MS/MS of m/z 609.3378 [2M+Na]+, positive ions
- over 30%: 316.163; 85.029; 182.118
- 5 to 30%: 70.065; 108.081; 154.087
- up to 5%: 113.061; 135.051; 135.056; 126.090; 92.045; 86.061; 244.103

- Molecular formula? C15H23N3O3
- Annotated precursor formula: C30H46N6NaO6+
- Indicative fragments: 70.065 = pyrrolinium (proline/pyrrolidine immonium)
- Which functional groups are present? amide; pyrrolidine
- Enter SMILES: CCOC1CC1C(=O)N1CCCC1c1noc(C(C)C)n1
- Instrument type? Bruker timsTOF Pro 2
- CE: 60 eV
- Collision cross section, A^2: 256.1
